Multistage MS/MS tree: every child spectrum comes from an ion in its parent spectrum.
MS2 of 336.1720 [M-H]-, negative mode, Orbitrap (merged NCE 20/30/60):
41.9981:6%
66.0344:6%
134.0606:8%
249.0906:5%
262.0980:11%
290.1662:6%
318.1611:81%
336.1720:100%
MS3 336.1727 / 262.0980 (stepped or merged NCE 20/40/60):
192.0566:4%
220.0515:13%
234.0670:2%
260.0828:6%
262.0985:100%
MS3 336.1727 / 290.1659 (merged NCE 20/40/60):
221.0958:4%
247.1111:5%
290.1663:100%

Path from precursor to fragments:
C20H22N3O2-, minus C4H10O gives C16H12N3O-
C20H22N3O2-, minus CH2O2 gives C19H20N3-
Which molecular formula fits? C20H23N3O2
Molecular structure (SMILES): O=C(c1ccc(C2CC2)[nH]c1=O)N1CCCCCC1c1ccncc1
